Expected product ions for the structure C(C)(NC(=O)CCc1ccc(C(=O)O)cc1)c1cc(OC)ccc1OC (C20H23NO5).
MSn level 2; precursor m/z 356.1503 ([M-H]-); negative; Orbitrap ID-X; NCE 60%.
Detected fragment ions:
41.998 (1.000) (CNO-)
134.037 (0.729) (C8H6O2-)
135.032 (0.518)
150.055 (0.286)
267.089 (0.266)
131.050 (0.258) (C9H7O-)
149.048 (0.240)
160.040 (0.154)
174.092 (0.149) (C11H12NO-)
135.044 (0.135) (C8H7O2-)
